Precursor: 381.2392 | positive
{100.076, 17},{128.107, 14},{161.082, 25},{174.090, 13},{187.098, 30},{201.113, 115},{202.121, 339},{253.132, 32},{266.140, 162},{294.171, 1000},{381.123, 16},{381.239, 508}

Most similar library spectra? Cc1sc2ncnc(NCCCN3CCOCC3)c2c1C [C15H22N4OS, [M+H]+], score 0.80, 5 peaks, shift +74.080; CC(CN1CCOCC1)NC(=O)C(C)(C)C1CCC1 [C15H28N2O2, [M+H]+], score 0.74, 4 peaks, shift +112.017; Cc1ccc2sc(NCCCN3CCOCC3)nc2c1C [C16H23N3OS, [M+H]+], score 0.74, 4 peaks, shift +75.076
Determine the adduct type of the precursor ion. [M+H]+
Exact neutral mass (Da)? 380.2325
Formula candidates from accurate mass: C21H28N6O (-1.4 ppm), C23H31F3O (-2.0 ppm), C13H30ClFN10 (-2.2 ppm); 21 CHNOPSFCl formulas within 5 ppm
From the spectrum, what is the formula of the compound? C21H28N6O
Label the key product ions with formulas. 294.171 C17H20N5+; 266.140 C15H16N5+; 202.121 C11H14N4+; 201.113 C11H13N4+
SMILES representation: Cc1c(C)n(Cc2ccncc2)c2ncnc(NCCCN3CCOCC3)c12
Instrument: Orbitrap ID-X
Which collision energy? merged NCE 20/30/60
